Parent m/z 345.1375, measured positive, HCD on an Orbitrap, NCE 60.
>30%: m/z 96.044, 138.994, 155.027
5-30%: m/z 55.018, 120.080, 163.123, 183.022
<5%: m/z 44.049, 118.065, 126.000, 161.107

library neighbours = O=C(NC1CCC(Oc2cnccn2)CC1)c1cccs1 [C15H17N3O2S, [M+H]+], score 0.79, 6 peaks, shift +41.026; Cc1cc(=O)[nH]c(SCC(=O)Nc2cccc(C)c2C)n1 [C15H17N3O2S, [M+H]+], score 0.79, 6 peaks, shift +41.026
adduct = [M+H]+
candidate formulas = C16H22ClFN2O3 (-0.2 ppm), C13H25FO7S (-0.8 ppm), C17H20N4O2S (-1.4 ppm), C12H23F2N2O5P (-3.0 ppm); 33 CHNOPSFCl formulas within 5 ppm
formula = C17H20N4O2S
smiles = [nH]1c(C)cc(=O)nc1SCC(=O)N1CCN(c2ccccc2)CC1
